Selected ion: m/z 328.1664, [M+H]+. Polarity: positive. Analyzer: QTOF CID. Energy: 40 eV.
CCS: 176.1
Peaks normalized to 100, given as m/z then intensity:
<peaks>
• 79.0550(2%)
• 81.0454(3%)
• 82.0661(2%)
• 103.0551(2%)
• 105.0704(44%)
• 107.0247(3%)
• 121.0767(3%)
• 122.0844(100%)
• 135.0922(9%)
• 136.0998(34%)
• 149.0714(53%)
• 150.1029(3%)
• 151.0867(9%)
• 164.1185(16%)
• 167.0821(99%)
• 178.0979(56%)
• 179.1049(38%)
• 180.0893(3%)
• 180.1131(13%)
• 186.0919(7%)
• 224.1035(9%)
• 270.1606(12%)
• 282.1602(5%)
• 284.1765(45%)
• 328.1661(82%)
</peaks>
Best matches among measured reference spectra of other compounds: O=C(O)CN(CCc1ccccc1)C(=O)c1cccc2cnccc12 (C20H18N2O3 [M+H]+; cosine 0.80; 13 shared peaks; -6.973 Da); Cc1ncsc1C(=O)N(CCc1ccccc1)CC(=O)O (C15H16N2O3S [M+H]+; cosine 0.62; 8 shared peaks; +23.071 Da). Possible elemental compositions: C18H21N3O3 (+2.5 ppm), C10H26ClN7OS (-5.1 ppm), C13H22ClN7O (+5.2 ppm), C13H27FNO5P (-6.0 ppm), C12H26ClN3O5 (+9.2 ppm); 36 CHNOPSFCl formulas within 10 ppm. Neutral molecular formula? C18H21N3O3. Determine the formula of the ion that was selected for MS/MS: C18H22N3O3+. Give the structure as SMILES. O=C(O)CN(CCc1ccccc1)C(=O)c1cnc2n1CCCC2.
